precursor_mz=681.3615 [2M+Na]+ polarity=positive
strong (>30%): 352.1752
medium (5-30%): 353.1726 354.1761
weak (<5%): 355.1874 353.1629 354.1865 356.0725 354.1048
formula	C17H23N5O2
precursor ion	C34H46N10NaO4+
fragments	352.1752 C17H23N5NaO2+
instrument	Bruker timsTOF Pro 2
collision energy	20 eV
ccs	295.4
